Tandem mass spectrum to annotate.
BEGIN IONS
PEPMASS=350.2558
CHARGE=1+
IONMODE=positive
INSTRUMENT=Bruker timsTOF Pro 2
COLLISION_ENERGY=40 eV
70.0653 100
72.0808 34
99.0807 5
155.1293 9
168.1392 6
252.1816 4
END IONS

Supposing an [M+H]+ ion, M works out to 350.2558 - 1.0073 = 349.2485 Da.
At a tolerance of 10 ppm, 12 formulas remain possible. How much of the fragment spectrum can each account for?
C15H32FN5O3 -1.1 ppm, 98%
C18H31N5O2 +2.1 ppm, 100%
C16H36N3O3P -2.6 ppm, 100%
C18H36FNO2S +9.9 ppm, 100%
Tie-break: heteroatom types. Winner C18H31N5O2 (+2.1 ppm, RDBE 6); runner-up C16H36N3O3P needs more element kinds.
Peak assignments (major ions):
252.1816 C12H22N5O+, loss of C6H10O
168.1392 C10H18NO+, loss of C8H14N4O
155.1293 C7H15N4+, loss of C11H17NO2
99.0807 C6H11O+, loss of C12H21N5O
72.0808 C4H10N+, loss of C14H22N4O2
70.0653 C4H8N+, loss of C14H24N4O2; pyrrolinium (proline/pyrrolidine immonium)
Matched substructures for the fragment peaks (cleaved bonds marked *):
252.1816 *N1CCCC1C(=O)Nc1ccn(CCN(C)C)n1
168.1392 *C1CCCN1C(=O)CC(C)(C)C
155.1293 *Nc1ccn(CCN(C)C)n1
99.0807 *C(=O)CC(C)(C)C
Final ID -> CN(C)CCn1ccc(NC(=O)C2CCCN2C(=O)CC(C)(C)C)n1 | C18H31N5O2
